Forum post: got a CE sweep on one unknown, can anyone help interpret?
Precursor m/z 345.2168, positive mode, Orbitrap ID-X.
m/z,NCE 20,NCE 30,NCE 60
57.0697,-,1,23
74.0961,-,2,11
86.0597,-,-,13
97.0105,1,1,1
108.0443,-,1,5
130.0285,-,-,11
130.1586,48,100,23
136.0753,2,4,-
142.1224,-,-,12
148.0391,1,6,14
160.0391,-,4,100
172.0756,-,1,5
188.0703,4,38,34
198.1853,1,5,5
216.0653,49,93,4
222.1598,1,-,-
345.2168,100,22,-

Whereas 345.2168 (C20H29N2O3+) is the most intense fragment under gentle conditions, 160.0391 (C9H6NO2+) prevails under harsh ones.
Question: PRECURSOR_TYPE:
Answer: [M+H]+
Question: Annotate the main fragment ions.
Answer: 216.0653 C12H10NO3+; 188.0703 C11H10NO2+; 160.0391 C9H6NO2+; 148.0391 C8H6NO2+; 142.1224 C8H16NO+; 130.1586 C8H20N+; 130.0285 C8H4NO+; 86.0597 C4H8NO+
Question: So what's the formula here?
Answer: C20H28N2O3
Question: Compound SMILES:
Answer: CC(C)CN(CC(C)C)C(=O)CCCN1C(=O)c2ccccc2C1=O
